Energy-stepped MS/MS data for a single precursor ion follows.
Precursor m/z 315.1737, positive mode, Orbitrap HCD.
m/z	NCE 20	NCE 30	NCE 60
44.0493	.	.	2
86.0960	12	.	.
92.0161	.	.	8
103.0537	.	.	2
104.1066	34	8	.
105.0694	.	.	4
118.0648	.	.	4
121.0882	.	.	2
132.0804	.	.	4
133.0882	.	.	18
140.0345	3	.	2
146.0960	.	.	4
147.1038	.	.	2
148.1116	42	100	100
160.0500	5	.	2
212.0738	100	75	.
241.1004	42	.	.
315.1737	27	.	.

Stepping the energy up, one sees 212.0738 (C10H14NO2S+) lose its lead to 148.1116 (C10H14N+).
1. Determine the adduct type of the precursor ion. [M+H]+
2. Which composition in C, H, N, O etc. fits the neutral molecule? C15H26N2O3S
3. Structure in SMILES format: CC(NCCC(C)(C)O)c1ccc(S(=O)(=O)N(C)C)cc1
